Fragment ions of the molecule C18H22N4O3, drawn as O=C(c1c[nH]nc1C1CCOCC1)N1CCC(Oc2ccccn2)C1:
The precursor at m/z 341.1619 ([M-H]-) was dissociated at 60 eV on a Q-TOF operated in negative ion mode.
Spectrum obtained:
m/z | intensità
94.0302 | 100
133.0406 | 27
121.0772 | 17
121.0409 | 15
246.1237 | 8
135.0557 | 7
149.0716 | 7
150.0429 | 5
149.0352 | 4
228.1129 | 4
133.0772 | 4
147.0560 | 4
Ion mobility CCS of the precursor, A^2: 191.2
